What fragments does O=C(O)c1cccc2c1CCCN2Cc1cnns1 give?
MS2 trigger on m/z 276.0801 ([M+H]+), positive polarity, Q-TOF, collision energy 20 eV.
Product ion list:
177.0796 999 C10H11NO2+
190.0872 152 C11H12NO2+
176.0717 139 C10H10NO2+
220.0390 129
170.0947 114
248.0787 114
171.1000 111
